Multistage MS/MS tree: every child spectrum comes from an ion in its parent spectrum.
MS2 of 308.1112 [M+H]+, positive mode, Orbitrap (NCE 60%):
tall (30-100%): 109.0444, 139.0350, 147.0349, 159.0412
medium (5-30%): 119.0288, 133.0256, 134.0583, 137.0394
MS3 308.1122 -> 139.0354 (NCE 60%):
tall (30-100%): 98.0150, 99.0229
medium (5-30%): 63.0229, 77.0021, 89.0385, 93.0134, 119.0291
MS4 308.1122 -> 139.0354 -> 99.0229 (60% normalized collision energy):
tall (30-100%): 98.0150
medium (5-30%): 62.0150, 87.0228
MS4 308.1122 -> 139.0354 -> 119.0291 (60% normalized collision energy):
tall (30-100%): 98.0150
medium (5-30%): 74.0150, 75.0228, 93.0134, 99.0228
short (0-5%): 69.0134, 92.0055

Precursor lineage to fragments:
C14H13F3N5+ -(C6H8FN5)-> C8H5F2+ -(F2H2)-> C8H3+
C14H13F3N5+ -(C6H8FN5)-> C8H5F2+ -(FH)-> C8H4F+
Q: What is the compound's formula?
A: C14H12F3N5
Q: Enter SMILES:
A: Cn1ncc2c(NCCc3ccc(F)c(F)c3F)ncnc21
Q: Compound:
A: 1-methyl-N-[2-(2,3,4-trifluorophenyl)ethyl]-1H-pyrazolo[3,4-d]pyrimidin-4-amine
